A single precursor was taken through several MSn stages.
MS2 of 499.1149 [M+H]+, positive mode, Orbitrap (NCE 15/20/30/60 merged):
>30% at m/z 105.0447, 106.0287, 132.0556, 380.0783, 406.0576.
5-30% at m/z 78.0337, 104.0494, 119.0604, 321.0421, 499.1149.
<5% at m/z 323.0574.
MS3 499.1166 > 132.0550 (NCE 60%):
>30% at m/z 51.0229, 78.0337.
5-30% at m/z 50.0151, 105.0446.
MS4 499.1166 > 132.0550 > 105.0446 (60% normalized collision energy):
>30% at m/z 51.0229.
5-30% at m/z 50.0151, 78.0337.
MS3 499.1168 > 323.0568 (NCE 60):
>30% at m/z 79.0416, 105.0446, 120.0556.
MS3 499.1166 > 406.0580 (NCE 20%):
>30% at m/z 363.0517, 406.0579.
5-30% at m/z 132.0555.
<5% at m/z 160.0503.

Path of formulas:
C23H18F3N6O2S+ -(C9H8N2O2)-> C14H10F3N4S+
C23H18F3N6O2S+ -(C6H7N)-> C17H11F3N5O2S+
FORMULA: C23H17F3N6O2S
SMILES: O=C(CSc1nnc(-c2ccncc2)n1-c1cccc(C(F)(F)F)c1)NC(=O)Nc1ccccc1
